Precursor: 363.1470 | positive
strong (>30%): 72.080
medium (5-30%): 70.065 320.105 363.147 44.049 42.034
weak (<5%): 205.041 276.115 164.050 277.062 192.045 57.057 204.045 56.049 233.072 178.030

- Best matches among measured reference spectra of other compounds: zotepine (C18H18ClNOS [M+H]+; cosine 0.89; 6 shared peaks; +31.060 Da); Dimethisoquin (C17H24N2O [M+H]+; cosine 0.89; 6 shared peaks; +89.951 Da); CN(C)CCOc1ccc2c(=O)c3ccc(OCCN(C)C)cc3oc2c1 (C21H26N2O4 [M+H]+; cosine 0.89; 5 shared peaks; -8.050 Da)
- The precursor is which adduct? [M+H]+
- Neutral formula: C17H19FN4O4
- Write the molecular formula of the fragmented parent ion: C17H20FN4O4+
- Assign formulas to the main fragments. 320.105 C15H15FN3O4+, 72.080 C4H10N+, 70.065 C4H8N+
- Count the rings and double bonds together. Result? 10
- Class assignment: Quinolines and derivatives / Quinoline carboxylic acids
- So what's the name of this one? Marbofloxacin
- Output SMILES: CN1CCN(c2c(F)cc3c(=O)c(C(=O)O)cn4c3c2OCN4C)CC1
- Instrument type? Orbitrap ID-X
- Which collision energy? merged NCE 20/30/60
